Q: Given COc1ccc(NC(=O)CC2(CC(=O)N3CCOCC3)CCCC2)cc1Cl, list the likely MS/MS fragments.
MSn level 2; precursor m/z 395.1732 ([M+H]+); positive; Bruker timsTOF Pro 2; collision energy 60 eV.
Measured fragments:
STRONG [above 30% of base peak] | 81.071, 88.076, 109.066, 114.056, 156.022, 210.150
MEDIUM [5-30%] | 70.030, 79.055, 95.086, 106.029, 123.069, 196.134, 238.144
WEAK [below 5%] | 123.081, 158.037, 224.085, 238.100
